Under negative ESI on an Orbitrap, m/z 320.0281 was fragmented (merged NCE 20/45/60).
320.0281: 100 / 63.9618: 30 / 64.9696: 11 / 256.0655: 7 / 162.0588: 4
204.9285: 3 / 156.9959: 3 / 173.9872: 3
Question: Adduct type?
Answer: [M-H]-
Question: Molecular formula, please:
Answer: C13H17Cl2NO2S
Question: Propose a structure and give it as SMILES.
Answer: Cc1cc(Cl)c(Cl)cc1S(=O)(=O)NC1CCCCC1
